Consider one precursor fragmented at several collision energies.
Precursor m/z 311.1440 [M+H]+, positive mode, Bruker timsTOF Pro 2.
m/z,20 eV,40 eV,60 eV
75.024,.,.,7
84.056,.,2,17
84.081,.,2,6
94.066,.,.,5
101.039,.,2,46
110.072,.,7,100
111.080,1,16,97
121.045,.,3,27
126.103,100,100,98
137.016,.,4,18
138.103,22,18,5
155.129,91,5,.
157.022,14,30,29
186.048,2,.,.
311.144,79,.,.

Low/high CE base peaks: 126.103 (C6H12N3+) / 110.072 (C5H8N3+).
- Assign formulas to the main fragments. 157.022 C8H7ClF+, 155.129 C7H15N4+, 138.103 C7H12N3+, 137.016 C8H6Cl+, 126.103 C6H12N3+, 121.045 C8H6F+, 111.080 C5H9N3+, 110.072 C5H8N3+
- Molecular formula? C15H20ClFN4
- Structure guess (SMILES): CC(C)c1nnc(CNC(C)c2ccc(F)cc2Cl)n1C
- Compound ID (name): [(1S)-1-(2-chloro-4-fluorophenyl)ethyl]({[4-methyl-5-(propan-2-yl)-4H-1,2,4-triazol-3-yl]methyl})amine
